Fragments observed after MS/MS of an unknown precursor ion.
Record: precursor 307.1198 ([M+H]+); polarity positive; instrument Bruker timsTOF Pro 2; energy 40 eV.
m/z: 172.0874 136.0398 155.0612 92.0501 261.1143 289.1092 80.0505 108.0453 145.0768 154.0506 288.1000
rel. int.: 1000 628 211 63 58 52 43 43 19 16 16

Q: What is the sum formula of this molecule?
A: C17H14N4O2
Q: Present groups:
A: amide; pyridine
Q: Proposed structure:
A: Cc1cc(=O)c(C(=O)Nc2ccc(-c3ccccn3)cn2)c[nH]1
Q: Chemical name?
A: N-{[2,3'-bipyridin]-6'-yl}-6-methyl-4-oxo-1,4-dihydropyridine-3-carboxamide
